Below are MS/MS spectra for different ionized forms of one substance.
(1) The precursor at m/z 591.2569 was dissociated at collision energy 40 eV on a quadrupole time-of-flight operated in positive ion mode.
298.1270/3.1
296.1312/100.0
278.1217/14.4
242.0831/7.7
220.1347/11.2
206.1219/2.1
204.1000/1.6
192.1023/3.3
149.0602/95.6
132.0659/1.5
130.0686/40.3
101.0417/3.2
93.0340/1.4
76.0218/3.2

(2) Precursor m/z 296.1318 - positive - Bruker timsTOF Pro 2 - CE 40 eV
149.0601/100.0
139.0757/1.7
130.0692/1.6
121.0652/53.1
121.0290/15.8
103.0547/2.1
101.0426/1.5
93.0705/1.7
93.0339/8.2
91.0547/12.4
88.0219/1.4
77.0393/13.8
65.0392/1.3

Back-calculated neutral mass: 295.1248 from 591.2569 as [2M+H]+, 295.1245 from 296.1318 as [M+H]+.
{"formula": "C15H21NO3S", "fragments": "from the [2M+H]+ precursor, 296.1312 C15H22NO3S+, 278.1217 C15H20NO2S+, 220.1347 C13H18NO2+, 149.0602 C9H9O2+, 130.0686 C6H12NS+", "smiles": "CCOc1cccc(C(=O)N2CCC(C)S(=O)CC2)c1", "name": "4-(3-ethoxybenzoyl)-7-methyl-1lambda4,4-thiazepan-1-one"}
